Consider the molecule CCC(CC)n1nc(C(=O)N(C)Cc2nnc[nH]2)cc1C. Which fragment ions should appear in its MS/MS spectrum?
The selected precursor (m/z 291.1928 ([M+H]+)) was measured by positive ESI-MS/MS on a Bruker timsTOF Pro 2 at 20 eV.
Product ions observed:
109.0402 12 C5H5N2O+
179.1189 100 C10H15N2O+
221.1154 5 C9H13N6O+
291.1935 40 C14H23N6O+
